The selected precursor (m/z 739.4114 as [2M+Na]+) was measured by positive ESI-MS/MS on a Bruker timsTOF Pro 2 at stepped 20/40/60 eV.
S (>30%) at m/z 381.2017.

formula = C18H26N6O2
fragments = 381.2017 C18H26N6NaO2+
rdbe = 9
